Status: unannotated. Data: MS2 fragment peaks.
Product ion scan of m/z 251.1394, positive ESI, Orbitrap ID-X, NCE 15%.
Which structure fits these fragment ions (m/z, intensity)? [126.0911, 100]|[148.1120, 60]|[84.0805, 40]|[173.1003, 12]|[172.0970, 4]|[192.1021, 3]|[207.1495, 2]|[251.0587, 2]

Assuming [M+H]+, what neutral mass results? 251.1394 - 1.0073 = 250.1321 Da.
Within 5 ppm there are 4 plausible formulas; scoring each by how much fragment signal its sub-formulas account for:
C13H18N2O3 +1.5 ppm, 94%
C10H19FN2O4 -3.0 ppm, 65%
C8H19ClN6O +4.9 ppm, 65%
Top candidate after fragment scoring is C13H18N2O3 at +1.5 ppm with RDBE 6.
Peak-by-peak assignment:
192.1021 C11H14NO2+, loss of C2H5NO
148.1120 C10H14N+, loss of C3H5NO3
126.0911 C7H12NO+, loss of C6H7NO2
84.0805 C5H10N+, loss of C8H9NO3; tetrahydropyridinium (piperidine type)
For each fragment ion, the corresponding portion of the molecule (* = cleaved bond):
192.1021 *CCCCC(*)c1ccc(C(=O)O)n1C
126.0911 *C1CCCCN1C(C)=O
84.0805 *C1CCCCN1*
Our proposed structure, CC(=O)N1CCCCC1c1ccc(C(=O)O)n1C, matches the formula C13H18N2O3.
